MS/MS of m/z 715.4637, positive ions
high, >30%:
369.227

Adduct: [2M+Na]+. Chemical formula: C19H30N4O2. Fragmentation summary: 369.227 C19H30N4NaO2+. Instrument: Bruker timsTOF Pro 2. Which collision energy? 40 eV. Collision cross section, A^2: 272.5.
